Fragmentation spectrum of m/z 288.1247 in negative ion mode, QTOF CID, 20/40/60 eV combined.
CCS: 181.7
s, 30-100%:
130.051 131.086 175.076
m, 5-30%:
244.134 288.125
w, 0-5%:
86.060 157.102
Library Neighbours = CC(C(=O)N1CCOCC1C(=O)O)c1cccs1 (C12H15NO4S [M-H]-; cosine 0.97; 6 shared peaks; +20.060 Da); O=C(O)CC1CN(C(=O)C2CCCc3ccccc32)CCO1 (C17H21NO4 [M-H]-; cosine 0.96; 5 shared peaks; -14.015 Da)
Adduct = [M-H]-
Neutral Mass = 289.1314
Formula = C16H19NO4
Precursor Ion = C16H18NO4-
Fragments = 244.134 C15H18NO2-, 175.076 C11H11O2-, 131.086 C10H11-, 130.051 C5H8NO3-, 86.060 C4H8NO-
Smiles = O=C(O)C1COCCN1C(=O)C1CCCc2ccccc21
